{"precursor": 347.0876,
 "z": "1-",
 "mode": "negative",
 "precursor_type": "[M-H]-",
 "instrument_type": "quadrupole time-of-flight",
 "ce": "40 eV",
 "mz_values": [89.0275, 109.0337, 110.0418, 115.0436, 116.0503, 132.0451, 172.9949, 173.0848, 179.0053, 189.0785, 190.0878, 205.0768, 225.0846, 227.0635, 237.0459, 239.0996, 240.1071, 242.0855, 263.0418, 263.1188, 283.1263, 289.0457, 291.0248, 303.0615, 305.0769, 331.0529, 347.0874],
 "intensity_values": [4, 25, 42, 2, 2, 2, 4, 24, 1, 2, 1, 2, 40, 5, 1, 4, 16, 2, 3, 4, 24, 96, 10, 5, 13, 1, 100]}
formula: C17H17FN2O3S
smiles: CC(=O)N1c2ccc(S(=O)(=O)Nc3cccc(F)c3)cc2CC1C
